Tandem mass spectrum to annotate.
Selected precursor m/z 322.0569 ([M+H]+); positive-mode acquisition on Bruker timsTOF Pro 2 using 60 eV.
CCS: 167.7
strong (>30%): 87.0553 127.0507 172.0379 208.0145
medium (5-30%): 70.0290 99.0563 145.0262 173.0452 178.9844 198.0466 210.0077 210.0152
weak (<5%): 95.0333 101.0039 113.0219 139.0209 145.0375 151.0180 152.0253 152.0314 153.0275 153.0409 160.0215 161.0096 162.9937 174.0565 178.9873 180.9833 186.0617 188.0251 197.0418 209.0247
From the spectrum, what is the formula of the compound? C12H11ClF3N3O2. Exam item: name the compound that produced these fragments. 1-(2-{[4-chloro-3-(trifluoromethyl)phenyl]amino}acetyl)imidazolidin-2-one. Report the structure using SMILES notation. c1(NCC(=O)N2CCNC2=O)ccc(Cl)c(C(F)(F)F)c1.
